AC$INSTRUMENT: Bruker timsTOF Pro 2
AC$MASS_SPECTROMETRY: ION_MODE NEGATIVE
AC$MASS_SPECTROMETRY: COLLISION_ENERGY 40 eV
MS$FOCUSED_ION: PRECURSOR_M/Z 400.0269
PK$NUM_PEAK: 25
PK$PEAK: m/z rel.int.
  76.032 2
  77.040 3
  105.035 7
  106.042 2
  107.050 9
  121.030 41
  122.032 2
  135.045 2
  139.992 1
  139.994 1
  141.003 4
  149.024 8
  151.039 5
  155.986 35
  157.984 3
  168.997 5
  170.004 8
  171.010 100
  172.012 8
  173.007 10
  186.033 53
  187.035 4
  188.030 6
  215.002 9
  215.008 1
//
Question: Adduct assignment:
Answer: [M-H]-
Question: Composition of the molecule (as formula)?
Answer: C16H16ClNO7S
Question: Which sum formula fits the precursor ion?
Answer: C16H15ClNO7S-
Question: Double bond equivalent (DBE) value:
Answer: 9
Question: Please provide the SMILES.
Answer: COc1cc(OC)c(NS(=O)(=O)c2cc(C(=O)O)ccc2OC)cc1Cl
